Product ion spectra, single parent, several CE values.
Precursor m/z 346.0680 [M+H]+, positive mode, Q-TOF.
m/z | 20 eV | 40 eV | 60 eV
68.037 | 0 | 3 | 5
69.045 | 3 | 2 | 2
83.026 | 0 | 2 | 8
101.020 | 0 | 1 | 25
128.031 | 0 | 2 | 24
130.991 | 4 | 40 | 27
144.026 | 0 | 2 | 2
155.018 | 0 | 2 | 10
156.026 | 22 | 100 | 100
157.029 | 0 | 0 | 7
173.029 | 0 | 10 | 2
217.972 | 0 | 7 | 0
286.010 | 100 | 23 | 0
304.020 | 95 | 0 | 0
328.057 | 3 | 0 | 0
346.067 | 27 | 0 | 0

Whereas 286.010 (C10H6F2N3O3S+) is the most intense fragment under gentle conditions, 156.026 (C7H4F2NO+) prevails under harsh ones.
For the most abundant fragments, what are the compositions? 304.020 C10H8F2N3O4S+; 286.010 C10H6F2N3O3S+; 156.026 C7H4F2NO+; 130.991 C3H3N2O2S+; 128.031 C6H4F2N+. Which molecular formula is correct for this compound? C13H13F2N3O4S. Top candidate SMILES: CC(C)n1cc(S(=O)(=O)Nc2cc(F)c(C(=O)O)c(F)c2)cn1.
